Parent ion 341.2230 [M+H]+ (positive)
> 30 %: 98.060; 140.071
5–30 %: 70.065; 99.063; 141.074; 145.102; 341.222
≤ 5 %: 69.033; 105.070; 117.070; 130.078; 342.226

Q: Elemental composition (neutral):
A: C21H28N2O2
Q: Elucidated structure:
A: Cc1ccccc1C1CC(N(C(=O)CCN2CCCC2=O)C2CC2)C1
Q: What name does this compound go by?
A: N-cyclopropyl-N-[3-(2-methylphenyl)cyclobutyl]-3-(2-oxopyrrolidin-1-yl)propanamide
Q: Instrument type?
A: Bruker timsTOF Pro 2
Q: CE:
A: stepped 20/40/60 eV
Q: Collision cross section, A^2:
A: 191.8
